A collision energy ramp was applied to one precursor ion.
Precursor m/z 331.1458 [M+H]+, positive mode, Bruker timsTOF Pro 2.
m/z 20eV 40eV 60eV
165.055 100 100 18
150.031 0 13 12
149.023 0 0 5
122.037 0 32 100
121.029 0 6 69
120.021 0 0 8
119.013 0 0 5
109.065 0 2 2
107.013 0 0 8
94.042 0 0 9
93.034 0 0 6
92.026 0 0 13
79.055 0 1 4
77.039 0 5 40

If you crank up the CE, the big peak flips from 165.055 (C9H9O3+) to 122.037 (C7H6O2+).
{"fragments": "165.055 C9H9O3+, 150.031 C8H6O3+, 122.037 C7H6O2+, 121.029 C7H5O2+, 92.026 C6H4O+", "formula": "C18H19FN2O3", "smiles": "COc1cccc(C(=O)Nc2ccc(F)cc2NC2CC2)c1OC"}
